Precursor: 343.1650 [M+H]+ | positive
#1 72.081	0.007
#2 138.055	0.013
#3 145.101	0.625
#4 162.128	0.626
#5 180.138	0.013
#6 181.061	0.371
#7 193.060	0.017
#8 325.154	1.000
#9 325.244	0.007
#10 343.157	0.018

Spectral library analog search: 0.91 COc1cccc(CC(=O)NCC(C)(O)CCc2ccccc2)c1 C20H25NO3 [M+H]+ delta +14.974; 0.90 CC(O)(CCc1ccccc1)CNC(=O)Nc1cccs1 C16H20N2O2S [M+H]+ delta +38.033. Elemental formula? C19H22N2O4. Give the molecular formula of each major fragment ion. 325.154 C19H21N2O3+; 162.128 C11H16N+; 145.101 C11H13+. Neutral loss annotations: H2O (water) to 325.154. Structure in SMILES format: CC(O)(CCc1ccccc1)CNC(=O)Nc1ccc2c(c1)OCO2. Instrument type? Orbitrap ID-X. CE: NCE 20%.
